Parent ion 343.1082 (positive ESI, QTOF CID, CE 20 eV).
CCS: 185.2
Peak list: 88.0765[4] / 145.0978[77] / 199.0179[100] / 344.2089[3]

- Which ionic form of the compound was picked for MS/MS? [M+H]+
- Exact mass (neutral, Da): 342.0998
- From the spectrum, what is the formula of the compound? C13H18N4O5S
- Major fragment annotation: 199.0179 C7H7N2O3S+, 145.0978 C6H13N2O2+, 88.0765 C4H10NO+
- Deduced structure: CS(=O)(=O)c1ccc(NC(=O)NCC(=O)N2CCOCC2)cn1
